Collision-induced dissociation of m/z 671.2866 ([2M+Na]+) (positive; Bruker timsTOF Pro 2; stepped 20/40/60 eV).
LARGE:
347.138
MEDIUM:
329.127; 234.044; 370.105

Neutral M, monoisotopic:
324.1474
Formula:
C19H20N2O3
Precursor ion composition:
C38H40N4NaO6+
Best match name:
N-[2-(8-hydroxy-1,2,3,4-tetrahydroquinolin-1-yl)-2-oxoethyl]-2-methylbenzamide
Proposed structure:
O=C(CNC(=O)c1ccccc1C)N1CCCc2cccc(O)c21
